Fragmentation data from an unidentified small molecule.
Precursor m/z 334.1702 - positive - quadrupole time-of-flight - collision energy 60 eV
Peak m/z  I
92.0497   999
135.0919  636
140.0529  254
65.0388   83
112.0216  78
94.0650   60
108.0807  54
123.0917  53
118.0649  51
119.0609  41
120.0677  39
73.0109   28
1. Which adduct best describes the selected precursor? [M+H]+
2. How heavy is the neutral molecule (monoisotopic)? 333.1623
3. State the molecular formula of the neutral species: C16H23N5OS
4. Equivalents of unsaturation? 8
5. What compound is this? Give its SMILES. CCC(NC(=O)NCc1cccnc1N(C)C)c1nc(C)cs1
6. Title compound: 1-{[2-(dimethylamino)pyridin-3-yl]methyl}-3-[1-(4-methyl-1,3-thiazol-2-yl)propyl]urea
